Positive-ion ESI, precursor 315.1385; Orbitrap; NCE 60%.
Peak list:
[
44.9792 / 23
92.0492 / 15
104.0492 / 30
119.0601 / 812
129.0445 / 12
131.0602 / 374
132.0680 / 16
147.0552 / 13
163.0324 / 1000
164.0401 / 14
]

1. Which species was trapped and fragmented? [M+H]+
2. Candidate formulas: C15H18N6S (-0.5 ppm), C12H24F2N2OS2 (+4.5 ppm), C14H22F4OS (-4.9 ppm); 23 CHNOPSFCl formulas within 5 ppm
3. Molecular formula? C15H18N6S
4. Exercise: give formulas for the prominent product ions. 163.0324 C8H7N2S+, 131.0602 C8H7N2+, 119.0601 C7H7N2+
5. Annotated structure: c1ccc2[nH]c(CSc3nnnn3C3CCCCC3)nc2c1
